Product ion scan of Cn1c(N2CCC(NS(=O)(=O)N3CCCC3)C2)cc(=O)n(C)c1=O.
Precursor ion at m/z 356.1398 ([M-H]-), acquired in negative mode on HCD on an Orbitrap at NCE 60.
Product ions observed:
63.9619 : 100, 64.9697 : 46, 77.9650 : 28, 78.9728 : 67, 79.9807 : 17, 93.9598 : 6, 134.0278 : 6, 149.0383 : 85, 163.0379 : 9, 178.0615 : 18, 180.0773 : 5, 189.0698 : 23
